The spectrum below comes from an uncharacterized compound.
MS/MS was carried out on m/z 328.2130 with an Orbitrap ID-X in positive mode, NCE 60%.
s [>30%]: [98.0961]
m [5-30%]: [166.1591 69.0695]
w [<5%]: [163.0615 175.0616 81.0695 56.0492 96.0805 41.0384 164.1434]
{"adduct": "[M+H]+", "formula": "C18H25N5O", "smiles": "C1CC(Cn2nc(-n3cccn3)ccc2=O)CCN1C1CCCC1"}
